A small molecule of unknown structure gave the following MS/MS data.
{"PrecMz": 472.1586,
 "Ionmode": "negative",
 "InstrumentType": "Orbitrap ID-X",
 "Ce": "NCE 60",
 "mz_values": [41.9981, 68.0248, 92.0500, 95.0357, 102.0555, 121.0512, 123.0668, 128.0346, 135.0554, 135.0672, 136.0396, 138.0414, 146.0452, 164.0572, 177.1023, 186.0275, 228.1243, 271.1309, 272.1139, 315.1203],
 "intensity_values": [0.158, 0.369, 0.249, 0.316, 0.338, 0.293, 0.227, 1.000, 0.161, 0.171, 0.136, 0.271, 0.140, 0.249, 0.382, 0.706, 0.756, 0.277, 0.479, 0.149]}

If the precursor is [M-H]-, then M = 472.1586 + 1.0073 = 473.1659 Da.
Against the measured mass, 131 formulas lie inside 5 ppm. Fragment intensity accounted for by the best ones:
C20H23N7O7 0.0 ppm, 100%
C17H23F3N9O2P -1.2 ppm, 98%
C17H27ClF3N5O5 +1.3 ppm, 100%
C16H27F3N5O6P +1.6 ppm, 100%
Fragment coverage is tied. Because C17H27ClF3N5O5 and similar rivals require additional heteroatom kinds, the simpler C20H23N7O7 is chosen (0.0 ppm; RDBE 13).
Explained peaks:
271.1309 C13H15N6O-, loss of C7H7NO6
164.0572 C6H6N5O-, loss of C14H16N2O6
146.0452 C5H8NO4-, loss of C15H14N6O3
135.0672 C6H7N4-, loss of C14H15N3O7
102.0555 C4H8NO2-, loss of C16H14N6O5
95.0357 C3H3N4-, loss of C17H19N3O7
92.0500 C6H6N-, loss of C14H16N6O7
41.9981 CNO-, loss of C19H22N6O6; cyanate
Cleavage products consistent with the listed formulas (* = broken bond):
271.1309 *c1ccc(NCC2CNc3[nH]c(N)nc(=O)c3N2*)cc1
164.0572 *C1CNc2[nH]c(N)nc(=O)c2N1*
146.0452 *NC(CCC(=O)O)C(=O)O
92.0500 *Nc1ccc(*)cc1
Pathway/superclass/class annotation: Alkaloids; Pseudoalkaloids; pteridine alkaloids
Conclusion: Calcium levofolinate, C20H23N7O7, Nc1nc(=O)c2c([nH]1)NCC(CNc1ccc(C(=O)NC(CCC(=O)O)C(=O)O)cc1)N2C=O.
